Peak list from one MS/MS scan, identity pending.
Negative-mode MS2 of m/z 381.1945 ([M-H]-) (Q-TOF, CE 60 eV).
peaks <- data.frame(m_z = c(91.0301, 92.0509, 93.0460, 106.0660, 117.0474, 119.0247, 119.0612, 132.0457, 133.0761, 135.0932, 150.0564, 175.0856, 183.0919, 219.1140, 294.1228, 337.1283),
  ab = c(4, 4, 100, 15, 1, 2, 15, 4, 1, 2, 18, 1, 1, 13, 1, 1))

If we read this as [M-H]-, the neutral should be 381.1945 + 1.0073 = 382.2018 Da.
Mass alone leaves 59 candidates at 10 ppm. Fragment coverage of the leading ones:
C18H27FN4O4 +0.4 ppm, 99%
C19H31N2O4P -1.0 ppm, 99%
C21H26N4O3 +3.4 ppm, 100%
C16H27ClN8O +5.6 ppm, 100%
C15H27N8O2P +6.1 ppm, 100%
Rather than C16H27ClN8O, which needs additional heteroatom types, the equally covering C21H26N4O3 is selected (+3.4 ppm, RDBE 11).
Key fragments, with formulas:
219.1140 C12H15N2O2-, loss of C9H10N2O
119.0612 C7H7N2-, loss of C14H18N2O3
106.0660 C7H8N-, loss of C14H17N3O3
93.0460 C5H5N2-, loss of C16H20N2O3
91.0301 C5H3N2-, loss of C16H22N2O3
Match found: C21H26N4O3 / Cc1ccc(NC(=O)c2cccnc2NC(C)C)cc1C(=O)N1CCOCC1
